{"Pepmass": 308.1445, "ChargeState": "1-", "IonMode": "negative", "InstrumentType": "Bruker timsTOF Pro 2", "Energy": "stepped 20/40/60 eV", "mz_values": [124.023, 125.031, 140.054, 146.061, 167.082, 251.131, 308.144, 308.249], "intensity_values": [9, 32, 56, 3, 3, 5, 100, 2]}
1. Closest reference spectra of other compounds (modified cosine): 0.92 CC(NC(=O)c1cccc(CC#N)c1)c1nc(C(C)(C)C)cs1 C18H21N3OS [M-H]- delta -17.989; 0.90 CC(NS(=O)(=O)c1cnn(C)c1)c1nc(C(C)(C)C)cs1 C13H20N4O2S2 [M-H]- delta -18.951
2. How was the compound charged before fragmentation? [M-H]-
3. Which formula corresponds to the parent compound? C15H23N3O2S
4. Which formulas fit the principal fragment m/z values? 140.054 C7H10NS-; 125.031 C6H7NS-; 124.023 C6H6NS-
5. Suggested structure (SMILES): CC(NC(=O)C1CCCC(=O)N1)c1nc(C(C)(C)C)cs1
